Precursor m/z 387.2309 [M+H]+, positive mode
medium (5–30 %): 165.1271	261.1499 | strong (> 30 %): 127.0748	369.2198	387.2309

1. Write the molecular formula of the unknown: C19H34N2O4S
2. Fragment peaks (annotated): 369.2198 C19H33N2O3S+, 165.1271 C11H17O+, 127.0748 C7H11O2+
3. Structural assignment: CC(C)(C)CCC1(O)CC(C(=O)N2CCOC3(CCS(=N)(=O)CC3)C2)C1
4. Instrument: Orbitrap ID-X
5. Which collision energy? NCE 20%
